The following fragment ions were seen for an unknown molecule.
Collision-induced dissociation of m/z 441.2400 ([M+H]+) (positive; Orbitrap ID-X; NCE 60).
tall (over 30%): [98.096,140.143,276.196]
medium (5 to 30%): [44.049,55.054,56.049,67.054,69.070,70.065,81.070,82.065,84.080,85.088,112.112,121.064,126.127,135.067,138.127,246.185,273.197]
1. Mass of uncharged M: 440.2345
2. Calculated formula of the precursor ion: C22H37N2O5S+
3. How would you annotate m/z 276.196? C17H26NO2+
4. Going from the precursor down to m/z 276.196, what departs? C5H11NO3S
5. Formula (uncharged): C22H36N2O5S
6. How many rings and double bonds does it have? 6
7. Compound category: Organic acids and derivatives > Carboxylic acids and derivatives > Amino acids, peptides, and analogues
8. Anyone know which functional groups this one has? carboxylic acid, secondary amine, sulfonamide, benzene ring, piperidine
9. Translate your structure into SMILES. CCCCS(=O)(=O)NC(Cc1ccc(OCCCCC2CCNCC2)cc1)C(=O)O
10. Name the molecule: tirofiban
